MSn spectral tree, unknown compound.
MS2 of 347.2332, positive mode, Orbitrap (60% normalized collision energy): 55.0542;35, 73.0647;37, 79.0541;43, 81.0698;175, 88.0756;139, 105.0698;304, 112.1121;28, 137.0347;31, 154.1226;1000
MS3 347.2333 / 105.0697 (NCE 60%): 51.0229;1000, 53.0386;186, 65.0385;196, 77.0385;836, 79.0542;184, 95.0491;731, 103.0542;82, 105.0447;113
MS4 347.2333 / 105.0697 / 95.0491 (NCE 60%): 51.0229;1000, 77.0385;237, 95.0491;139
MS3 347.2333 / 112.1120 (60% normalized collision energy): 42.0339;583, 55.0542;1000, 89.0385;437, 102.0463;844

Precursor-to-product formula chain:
C20H31N2O3+, minus C12H22N2O3 gives C8H9+
C20H31N2O3+, minus C13H17NO3 gives C7H14N+
1. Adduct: [M+H]+
2. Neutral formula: C20H30N2O3
3. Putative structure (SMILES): COCc1cccc(CNC(=O)CC2(N3CCOCC3)CCCC2)c1
